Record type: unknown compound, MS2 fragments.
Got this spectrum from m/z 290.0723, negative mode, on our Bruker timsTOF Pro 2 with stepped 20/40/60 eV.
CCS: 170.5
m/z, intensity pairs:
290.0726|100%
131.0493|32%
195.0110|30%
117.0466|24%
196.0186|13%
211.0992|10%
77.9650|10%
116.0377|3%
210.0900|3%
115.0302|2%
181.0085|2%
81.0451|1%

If [M-H]- is correct, the neutral compound is 290.0723 + 1.0073 = 291.0796 Da.
Within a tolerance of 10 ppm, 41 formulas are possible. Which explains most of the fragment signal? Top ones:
C9H14FN5O3S -1.9 ppm, 100%
C12H13N5O2S +2.0 ppm, 100%
C10H18N3O3PS -3.7 ppm, 100%
C11H18ClN3O2S -4.3 ppm, 96%
Fragment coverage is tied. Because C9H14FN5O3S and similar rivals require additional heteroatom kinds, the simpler C12H13N5O2S is chosen (+2.0 ppm; RDBE 9).
Assigned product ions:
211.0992 C12H11N4-, loss of HNO2S
196.0186 C7H6N3O2S-, loss of C5H6N2
195.0110 C7H5N3O2S-, loss of C5H7N2
117.0466 C7H5N2-, loss of C5H7N3O2S
116.0377 C7H4N2-, loss of C5H8N3O2S
77.9650 NO2S-, loss of C12H12N4
Candidate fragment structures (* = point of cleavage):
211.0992 *c1ccc(NCc2cnn(C)c2)c(C#N)c1
196.0186 *Nc1ccc(S(N)(=O)=O)cc1C#N
195.0110 *Nc1ccc(S(N)(=O)=O)cc1C#N
117.0466 *Nc1ccc(*)cc1C#N
The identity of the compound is Cn1cc(CNc2ccc(S(N)(=O)=O)cc2C#N)cn1, formula C12H13N5O2S.
